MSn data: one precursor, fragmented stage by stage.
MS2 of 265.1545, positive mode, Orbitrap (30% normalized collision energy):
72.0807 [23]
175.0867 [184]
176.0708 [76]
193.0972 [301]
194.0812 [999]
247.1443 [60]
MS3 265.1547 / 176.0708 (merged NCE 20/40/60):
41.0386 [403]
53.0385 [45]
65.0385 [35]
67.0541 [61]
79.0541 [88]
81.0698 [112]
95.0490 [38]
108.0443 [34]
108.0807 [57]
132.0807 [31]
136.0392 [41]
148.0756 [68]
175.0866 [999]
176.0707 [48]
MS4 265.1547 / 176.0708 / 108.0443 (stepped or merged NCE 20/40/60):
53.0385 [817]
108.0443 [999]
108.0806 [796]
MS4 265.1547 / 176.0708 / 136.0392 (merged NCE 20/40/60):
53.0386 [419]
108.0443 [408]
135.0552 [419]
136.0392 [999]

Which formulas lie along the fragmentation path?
C14H21N2O3+, minus C4H11NO gives C10H10NO2+, minus C4H4O gives C6H6NO+
C14H21N2O3+, minus C4H11NO gives C10H10NO2+, minus C3H4 gives C7H6NO2+
1. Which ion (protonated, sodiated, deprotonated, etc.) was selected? [M+H]+
2. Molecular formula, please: C14H20N2O3
3. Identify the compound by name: 1-cyclopropyl-N-(1-hydroxy-2-methylpropan-2-yl)-6-methyl-4-oxo-1,4-dihydropyridine-3-carboxamide
4. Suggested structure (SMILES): Cc1cc(=O)c(C(=O)NC(C)(C)CO)cn1C1CC1
